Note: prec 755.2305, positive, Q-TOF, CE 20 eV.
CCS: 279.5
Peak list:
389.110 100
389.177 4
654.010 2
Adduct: [2M+Na]+
Determine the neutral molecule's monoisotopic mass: 366.1191
Based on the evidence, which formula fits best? C18H17F3N2O3
Best-matching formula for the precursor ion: C36H34F6N4NaO6+
